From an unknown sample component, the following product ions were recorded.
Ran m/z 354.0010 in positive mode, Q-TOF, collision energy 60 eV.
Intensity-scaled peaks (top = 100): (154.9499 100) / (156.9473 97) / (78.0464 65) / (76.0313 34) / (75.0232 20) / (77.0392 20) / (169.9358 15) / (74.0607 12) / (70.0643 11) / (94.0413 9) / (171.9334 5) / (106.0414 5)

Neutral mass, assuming [M+H]+: 354.0010 - 1.0073 = 352.9937 Da.
Elemental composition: C11H16BrNO5S, +1.3 ppm, RDBE 4.
Going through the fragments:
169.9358 C6H3BrO+, loss of C5H14NO4S
154.9499 C6H4Br+, loss of C5H13NO5S
106.0414 C7H6O+, loss of C4H11BrNO4S
78.0464 C6H6+, loss of C5H11BrNO5S
77.0392 C6H5+, loss of C5H12BrNO5S; phenyl
76.0313 C6H4+, loss of C5H13BrNO5S
75.0232 C6H3+, loss of C5H14BrNO5S
74.0607 C3H8NO+, loss of C8H9BrO4S
70.0643 C4H8N+, loss of C7H9BrO5S
Annotated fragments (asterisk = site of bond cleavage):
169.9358 *Oc1ccc(Br)cc1*
154.9499 *c1ccc(Br)cc1*
106.0414 *c1ccc(OC)c(*)c1
Output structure COc1ccc(Br)cc1S(=O)(=O)N(CCO)CCO, formula C11H16BrNO5S.
